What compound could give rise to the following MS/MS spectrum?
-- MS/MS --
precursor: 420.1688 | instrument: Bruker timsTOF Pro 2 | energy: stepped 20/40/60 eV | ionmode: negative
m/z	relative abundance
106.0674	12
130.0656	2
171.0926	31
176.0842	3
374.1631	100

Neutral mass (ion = [M+HCOO]-): 420.1688 - 44.9982 = 375.1706 Da.
formula_candidates=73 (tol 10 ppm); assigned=C21H21N5O2; error=+2.9 ppm; rdbe=14
Diagnostic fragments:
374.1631 C21H20N5O2-, loss of formic acid from the adduct (CH2O2)
171.0926 C11H11N2-, loss of C11H11N3O4
106.0674 C7H8N-, loss of C15H14N4O4
Result: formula C21H21N5O2, SMILES Cc1cccc(-n2ncc(C(=O)Nc3cccc(N4CCNC4=O)c3)c2C)c1
